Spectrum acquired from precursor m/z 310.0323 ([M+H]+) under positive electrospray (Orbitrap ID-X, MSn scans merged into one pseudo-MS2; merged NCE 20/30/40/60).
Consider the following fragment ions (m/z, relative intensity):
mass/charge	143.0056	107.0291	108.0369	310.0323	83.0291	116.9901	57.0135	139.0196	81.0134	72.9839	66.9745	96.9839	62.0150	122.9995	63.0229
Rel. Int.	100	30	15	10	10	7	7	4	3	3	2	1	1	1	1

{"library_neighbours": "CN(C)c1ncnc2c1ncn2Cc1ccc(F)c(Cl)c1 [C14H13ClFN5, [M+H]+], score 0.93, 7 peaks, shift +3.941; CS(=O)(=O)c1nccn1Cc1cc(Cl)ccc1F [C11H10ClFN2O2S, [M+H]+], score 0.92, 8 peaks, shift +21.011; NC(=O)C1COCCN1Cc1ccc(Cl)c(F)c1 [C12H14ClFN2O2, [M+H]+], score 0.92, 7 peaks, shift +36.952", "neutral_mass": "309.0251", "formula": "C12H9ClFN5S", "smiles": "c1(CSc2ncnc3c2nnn3C)c(F)cccc1Cl"}
